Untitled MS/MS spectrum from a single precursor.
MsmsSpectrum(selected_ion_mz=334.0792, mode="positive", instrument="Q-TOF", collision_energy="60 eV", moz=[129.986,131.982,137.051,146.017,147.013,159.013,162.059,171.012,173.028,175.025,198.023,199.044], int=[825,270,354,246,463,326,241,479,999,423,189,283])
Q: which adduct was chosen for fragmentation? [M+H]+
Empirical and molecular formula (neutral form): C13H17ClFN3O2S
Structure, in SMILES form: O=S1(=O)CCC(N2CCN(c3ncc(Cl)cc3F)CC2)C1
